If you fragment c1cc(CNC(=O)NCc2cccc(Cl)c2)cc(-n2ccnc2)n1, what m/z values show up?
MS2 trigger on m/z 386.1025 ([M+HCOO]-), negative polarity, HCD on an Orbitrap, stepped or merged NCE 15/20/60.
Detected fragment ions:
44.9977=0.20
67.0296=0.09 = C3H3N2-
144.0561=0.22
144.9857=0.03
166.0059=0.08 = C8H5ClNO-
199.0619=0.05 = C10H7N4O-
302.0598=0.03
340.0967=1.00 = C17H15ClN5O-
386.1029=0.03
